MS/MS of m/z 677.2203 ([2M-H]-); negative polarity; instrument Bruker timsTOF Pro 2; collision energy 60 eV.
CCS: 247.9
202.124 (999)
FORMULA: C16H21NO5S
FRAGMENTS: 202.124 C13H16NO-
SMILES: Cc1cc(C)cc(CCC(=O)N2CCS(=O)(=O)CC2C(=O)O)c1
NAME: 4-[3-(3,5-dimethylphenyl)propanoyl]-1,1-dioxo-1lambda6-thiomorpholine-3-carboxylic acid
